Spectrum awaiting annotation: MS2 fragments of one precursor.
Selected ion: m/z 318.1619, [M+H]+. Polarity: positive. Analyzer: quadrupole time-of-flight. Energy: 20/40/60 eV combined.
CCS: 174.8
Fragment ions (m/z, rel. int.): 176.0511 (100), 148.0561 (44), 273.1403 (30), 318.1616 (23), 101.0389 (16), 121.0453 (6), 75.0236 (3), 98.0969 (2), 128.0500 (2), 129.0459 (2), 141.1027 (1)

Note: [M+H]+ assumed; M = 318.1619 - 1.0073 = 317.1546 Da.
Within 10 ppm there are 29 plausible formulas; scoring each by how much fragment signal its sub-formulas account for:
C8H22F2N7O2P +1.8 ppm, 87%
C17H20FN3O2 +2.1 ppm, 100%
C12H23N5O3S +7.8 ppm, 88%
The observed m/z 121.0453 matches C8H6F+, which is contained in C17H20FN3O2 and absent from C12H23N5O3S.
Formula C17H20FN3O2 matches the most product ion signal (+2.1 ppm, 9 rings plus double bonds).
Annotated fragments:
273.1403 C16H18FN2O+, loss of formamide (or NH3 + CO) (CH3NO)
176.0511 C10H7FNO+, loss of C7H14N2O
148.0561 C9H7FN+, loss of C8H14N2O2
121.0453 C8H6F+, loss of C9H15N3O2
Give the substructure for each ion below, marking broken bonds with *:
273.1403 *C1(C)CCCCN1Cc1ccc(-c2ncco2)cc1F
176.0511 *Cc1ccc(-c2ncco2)cc1F
The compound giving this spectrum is 1-{[2-fluoro-4-(1,3-oxazol-2-yl)phenyl]methyl}-2-methylpiperidine-2-carboxamide, C17H20FN3O2, SMILES c1(CN2CCCCC2(C)C(N)=O)ccc(-c2ncco2)cc1F.
